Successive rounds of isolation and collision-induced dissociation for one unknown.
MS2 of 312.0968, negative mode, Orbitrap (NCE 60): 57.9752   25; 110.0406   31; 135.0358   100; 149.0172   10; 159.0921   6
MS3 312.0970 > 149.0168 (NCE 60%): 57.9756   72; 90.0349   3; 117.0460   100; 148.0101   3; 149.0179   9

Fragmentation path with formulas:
C17H15FN3S- -(C10H10FN)-> C7H5N2S-
How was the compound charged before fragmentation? [M-H]-. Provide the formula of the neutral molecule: C17H16FN3S. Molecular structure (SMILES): Fc1ccccc1NC(=S)NCCc1c[nH]c2ccccc12.
